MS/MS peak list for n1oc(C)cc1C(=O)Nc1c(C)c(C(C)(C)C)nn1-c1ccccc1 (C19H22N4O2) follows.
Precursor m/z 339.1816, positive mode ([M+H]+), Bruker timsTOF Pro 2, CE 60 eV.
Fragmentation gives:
92.050 7
117.058 6 C8H7N+
119.062 9
128.050 8
129.047 6
130.066 35
131.066 18
145.077 22
155.061 10 C10H7N2+
156.068 6 C10H8N2+
157.077 20 C10H9N2+
158.048 10
171.056 10
172.088 12 C10H10N3+
173.072 12
185.059 16
200.082 100 C11H10N3O+
226.098 17
240.114 85 C14H14N3O+
256.145 12 C15H18N3O+
CCS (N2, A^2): 186.6
